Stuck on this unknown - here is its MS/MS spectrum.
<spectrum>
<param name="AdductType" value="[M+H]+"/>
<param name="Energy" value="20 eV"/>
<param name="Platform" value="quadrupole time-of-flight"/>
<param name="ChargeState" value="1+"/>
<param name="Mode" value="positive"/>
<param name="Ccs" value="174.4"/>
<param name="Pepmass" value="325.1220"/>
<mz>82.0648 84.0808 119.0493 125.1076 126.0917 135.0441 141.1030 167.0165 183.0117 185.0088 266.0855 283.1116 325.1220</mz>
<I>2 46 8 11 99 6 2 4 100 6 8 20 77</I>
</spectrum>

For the [M+H]+ case the neutral comes to 325.1220 - 1.0073 = 324.1147 Da.
formula_candidates=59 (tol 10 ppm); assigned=C15H20N2O4S; error=+1.1 ppm; rdbe=7
Consistent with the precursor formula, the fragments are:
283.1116 C13H19N2O3S+, loss of ketene (C2H2O)
183.0117 C8H7O3S+, loss of C7H14N2O
126.0917 C7H12NO+, loss of C8H9NO3S
125.1076 C7H13N2+, loss of C8H8O4S
84.0808 C5H10N+, loss of C10H11NO4S; tetrahydropyridinium (piperidine type)
Substructures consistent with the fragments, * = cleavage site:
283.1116 *N1CCC(NS(=O)(=O)c2ccc3c(c2)CCO3)CC1
183.0117 *S(=O)(=O)c1ccc2c(c1)CCO2
126.0917 *C1CCN(C(C)=O)CC1
84.0808 *C1CCN(*)CC1
Compound: CC(=O)N1CCC(NS(=O)(=O)c2ccc3c(c2)CCO3)CC1; Formula: C15H20N2O4S
